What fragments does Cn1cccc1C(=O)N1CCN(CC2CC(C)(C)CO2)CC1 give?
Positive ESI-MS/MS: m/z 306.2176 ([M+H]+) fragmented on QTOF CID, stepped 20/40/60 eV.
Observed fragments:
306.2184 59 C17H28N3O2+
225.1604 5 C12H21N2O2+
108.0446 100 C6H6NO+
80.0496 11 C5H6N+
CCS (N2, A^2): 181.8
